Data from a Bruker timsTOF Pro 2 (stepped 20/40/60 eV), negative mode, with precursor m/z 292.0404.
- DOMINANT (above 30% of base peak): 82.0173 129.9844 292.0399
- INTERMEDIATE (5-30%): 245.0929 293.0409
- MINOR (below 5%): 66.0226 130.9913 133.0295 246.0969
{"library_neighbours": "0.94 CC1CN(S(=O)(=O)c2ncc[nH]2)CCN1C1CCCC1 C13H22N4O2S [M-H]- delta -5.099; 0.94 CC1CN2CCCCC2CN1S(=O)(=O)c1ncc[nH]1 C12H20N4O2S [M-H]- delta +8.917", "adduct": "[M-H]-", "formula": "C12H11N3O4S", "fragments": "129.9844 C3H2N2O2S-, 66.0226 C3H2N2-", "smiles": "O=C(O)c1ccc2c(c1)CCN2S(=O)(=O)c1cnc[nH]1"}
